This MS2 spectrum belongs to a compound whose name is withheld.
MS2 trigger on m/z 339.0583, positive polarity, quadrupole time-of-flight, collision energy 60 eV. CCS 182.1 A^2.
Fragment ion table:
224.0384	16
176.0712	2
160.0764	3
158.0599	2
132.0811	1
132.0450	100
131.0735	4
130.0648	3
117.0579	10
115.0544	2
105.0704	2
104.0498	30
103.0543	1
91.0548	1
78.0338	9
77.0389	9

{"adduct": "[M+H]+", "precursor_ion": "C13H15N4O3S2+", "fragments": "224.0384 C10H10NO3S+; 132.0450 C8H6NO+; 104.0498 C7H6N+", "formula": "C13H14N4O3S2", "groups": "amide, aniline nitrogen, sulfonamide, benzene ring", "smiles": "Cc1nnc(NC(=O)c2ccc(N3CCCS3(=O)=O)cc2)s1"}
